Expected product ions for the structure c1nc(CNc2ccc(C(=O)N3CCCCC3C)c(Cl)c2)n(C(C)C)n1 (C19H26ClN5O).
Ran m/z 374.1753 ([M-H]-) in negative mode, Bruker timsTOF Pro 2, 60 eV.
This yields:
83.062 100, 215.119 20 "C13H15N2O-", 251.095 9 "C13H16ClN2O-", 67.030 3 "C3H3N2-", 68.025 3 "C2H2N3-", 81.046 2 "C4H5N2-"
Ion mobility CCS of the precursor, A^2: 196.6
